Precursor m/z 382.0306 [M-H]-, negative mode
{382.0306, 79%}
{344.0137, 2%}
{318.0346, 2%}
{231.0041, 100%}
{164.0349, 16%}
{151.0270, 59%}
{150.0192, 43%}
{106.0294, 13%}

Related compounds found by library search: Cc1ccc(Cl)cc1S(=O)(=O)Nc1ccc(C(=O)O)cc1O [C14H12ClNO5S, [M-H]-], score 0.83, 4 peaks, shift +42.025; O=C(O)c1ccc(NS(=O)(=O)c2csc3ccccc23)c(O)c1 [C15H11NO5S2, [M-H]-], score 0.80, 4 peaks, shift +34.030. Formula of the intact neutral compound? C15H8F7NO3. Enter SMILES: O=C(O)c1cc(NCc2c(F)c(F)c(C(F)(F)F)c(F)c2F)ccc1O. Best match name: Nelonemdaz. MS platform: Orbitrap ID-X. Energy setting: NCE 20%.
